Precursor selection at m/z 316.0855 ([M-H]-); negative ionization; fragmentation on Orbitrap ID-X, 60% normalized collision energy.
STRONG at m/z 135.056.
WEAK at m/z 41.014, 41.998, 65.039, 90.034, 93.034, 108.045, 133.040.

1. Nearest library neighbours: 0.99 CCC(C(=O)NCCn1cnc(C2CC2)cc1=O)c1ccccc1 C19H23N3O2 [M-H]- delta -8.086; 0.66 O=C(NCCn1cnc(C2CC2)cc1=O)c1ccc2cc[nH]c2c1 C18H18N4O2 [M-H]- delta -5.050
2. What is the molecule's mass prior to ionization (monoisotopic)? 317.0931
3. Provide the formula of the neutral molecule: C16H16ClN3O2
4. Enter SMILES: O=C(NCCn1cnc(C2CC2)cc1=O)c1ccc(Cl)cc1
